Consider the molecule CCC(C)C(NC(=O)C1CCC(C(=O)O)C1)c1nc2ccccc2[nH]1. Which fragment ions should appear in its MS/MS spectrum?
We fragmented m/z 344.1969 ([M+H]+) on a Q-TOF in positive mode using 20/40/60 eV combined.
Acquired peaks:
187.1234; 1.00 (C12H15N2+) | 344.1973; 0.95 (C19H26N3O3+) | 132.0683; 0.31 (C8H8N2+) | 131.0607; 0.29 (C8H7N2+) | 119.0606; 0.10 (C7H7N2+) | 145.0766; 0.09 | 67.0545; 0.09 (C5H7+) | 204.1498; 0.08 (C12H18N3+) | 172.0994; 0.08 (C11H12N2+) | 95.0493; 0.05 (C6H7O+) | 146.0814; 0.05 | 171.0921; 0.05 (C11H11N2+)
